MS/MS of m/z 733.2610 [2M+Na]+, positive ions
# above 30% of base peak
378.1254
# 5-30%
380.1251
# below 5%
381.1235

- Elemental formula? C19H21N3O2S
- Instrument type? Bruker timsTOF Pro 2
- Energy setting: 20 eV
- Collision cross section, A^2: 257.6
